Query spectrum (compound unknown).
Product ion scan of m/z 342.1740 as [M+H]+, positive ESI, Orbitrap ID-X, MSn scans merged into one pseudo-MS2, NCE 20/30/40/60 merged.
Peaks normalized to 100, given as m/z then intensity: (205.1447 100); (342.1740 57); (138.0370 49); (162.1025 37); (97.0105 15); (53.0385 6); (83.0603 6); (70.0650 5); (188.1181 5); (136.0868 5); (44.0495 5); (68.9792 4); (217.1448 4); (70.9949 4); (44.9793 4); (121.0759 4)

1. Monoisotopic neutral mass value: 341.1674
2. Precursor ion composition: C18H24N5S+
3. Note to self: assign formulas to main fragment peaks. 205.1447 C11H17N4+; 162.1025 C9H12N3+; 138.0370 C7H8NS+; 83.0603 C4H7N2+; 53.0385 C4H5+
4. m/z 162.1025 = C9H12N3+
5. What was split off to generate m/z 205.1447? C7H7NS
6. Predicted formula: C18H23N5S
7. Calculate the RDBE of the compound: 10
8. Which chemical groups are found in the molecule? tertiary amine, piperazine, thiazole
9. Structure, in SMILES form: c1cc(N2CCN(Cc3nc4c(s3)CCC4)CC2)nnc1C1CC1
